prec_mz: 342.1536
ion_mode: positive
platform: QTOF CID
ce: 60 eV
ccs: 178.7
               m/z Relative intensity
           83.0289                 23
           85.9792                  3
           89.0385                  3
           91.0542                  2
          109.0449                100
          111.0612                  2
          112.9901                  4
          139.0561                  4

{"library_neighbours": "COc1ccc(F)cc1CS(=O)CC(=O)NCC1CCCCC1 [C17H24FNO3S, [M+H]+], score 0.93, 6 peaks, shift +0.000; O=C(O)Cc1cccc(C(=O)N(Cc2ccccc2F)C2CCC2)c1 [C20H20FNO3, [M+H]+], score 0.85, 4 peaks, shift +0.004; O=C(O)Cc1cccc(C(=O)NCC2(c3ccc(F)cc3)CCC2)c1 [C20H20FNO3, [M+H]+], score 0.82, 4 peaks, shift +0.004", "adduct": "[M+H]+", "neutral_mass": "341.1461", "candidate_formulas": "C17H24FNO3S (+0.7 ppm), C15H24ClN5S (+6.5 ppm), C15H21F2N5S (-6.6 ppm), C9H21ClFN9O2 (-8.1 ppm); 44 CHNOPSFCl formulas within 10 ppm", "formula": "C17H24FNO3S", "fragments": "139.0561 C8H8FO+; 109.0449 C7H6F+; 83.0289 C5H4F+", "diagnostic_ions": "109.0449 = fluorobenzyl, 91.0542 = benzyl/tropylium", "groups": "amide, methoxy, benzene ring, aryl fluoride", "smiles": "COc1ccc(F)cc1CS(=O)CC(=O)NC1CCC(C)CC1"}
